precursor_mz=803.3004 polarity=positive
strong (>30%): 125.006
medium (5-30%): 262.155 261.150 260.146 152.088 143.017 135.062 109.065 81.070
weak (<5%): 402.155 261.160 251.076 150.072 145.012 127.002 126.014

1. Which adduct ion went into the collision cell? [2M+H]+
2. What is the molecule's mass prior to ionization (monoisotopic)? 401.1461
3. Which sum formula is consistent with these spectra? C22H24FNO3S
4. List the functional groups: amide; sulfone; benzene ring; aryl fluoride
5. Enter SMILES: O=C(NC1CC1c1cccc(F)c1)C1(S(=O)(=O)c2ccccc2)CCCCC1
6. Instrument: Bruker timsTOF Pro 2
7. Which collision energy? 60 eV
8. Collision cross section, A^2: 269.5
